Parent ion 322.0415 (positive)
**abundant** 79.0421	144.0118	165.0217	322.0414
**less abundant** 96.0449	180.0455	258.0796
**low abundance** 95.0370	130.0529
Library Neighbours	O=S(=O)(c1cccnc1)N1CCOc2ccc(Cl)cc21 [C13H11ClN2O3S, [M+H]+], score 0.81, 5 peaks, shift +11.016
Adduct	[M+H]+
Neutral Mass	321.0339
Formula	C14H12ClN3O2S
Fragments	165.0217 C8H6ClN2+, 144.0118 C5H6NO2S+, 79.0421 C5H5N+
Rdbe	10
Smiles	CCN(c1ccc(C#N)c(Cl)c1)S(=O)(=O)c1cccnc1
Instrument	Bruker timsTOF Pro 2
Collision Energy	20/40/60 eV combined
Ccs	177.8
